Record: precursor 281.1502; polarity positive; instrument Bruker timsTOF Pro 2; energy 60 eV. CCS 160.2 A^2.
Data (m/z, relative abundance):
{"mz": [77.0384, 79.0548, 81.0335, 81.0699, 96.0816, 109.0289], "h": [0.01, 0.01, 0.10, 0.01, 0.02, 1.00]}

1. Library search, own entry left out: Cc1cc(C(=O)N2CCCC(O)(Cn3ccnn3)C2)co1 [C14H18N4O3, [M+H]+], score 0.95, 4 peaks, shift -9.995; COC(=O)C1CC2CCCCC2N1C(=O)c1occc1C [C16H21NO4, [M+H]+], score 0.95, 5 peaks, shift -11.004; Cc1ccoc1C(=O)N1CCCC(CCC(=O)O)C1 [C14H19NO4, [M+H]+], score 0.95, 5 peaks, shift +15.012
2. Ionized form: [M+H]+
3. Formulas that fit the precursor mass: C7H17F5N6 (-2.0 ppm), C14H20N2O4 (+2.2 ppm), C12H25O5P (-3.7 ppm), C15H21FN2S (+7.1 ppm), C11H24N2O4S (-9.8 ppm); 19 CHNOPSFCl formulas within 10 ppm
4. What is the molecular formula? C14H20N2O4
5. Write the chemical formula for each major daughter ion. 109.0289 C6H5O2+, 81.0335 C5H5O+
6. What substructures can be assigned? amide, alcohol, piperidine, furan
7. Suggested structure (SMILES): CNC(=O)CC1(O)CCCN(C(=O)c2occc2C)C1
